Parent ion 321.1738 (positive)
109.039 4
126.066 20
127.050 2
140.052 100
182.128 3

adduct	[M+H]+
candidate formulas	C13H22F2N4O3 (+1.6 ppm), C16H24N4OS (-1.7 ppm), C11H24F4N4S (+2.3 ppm), C9H21FN10S (+3.1 ppm); 13 CHNOPSFCl formulas within 5 ppm
formula	C16H24N4OS
groups	amide; pyrazole; thiazole
smiles	Cc1csc(C(C)(C)NC(=O)c2cc(C)n(C(C)(C)C)n2)n1
instrument	Orbitrap ID-X
collision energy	30% (normalized)
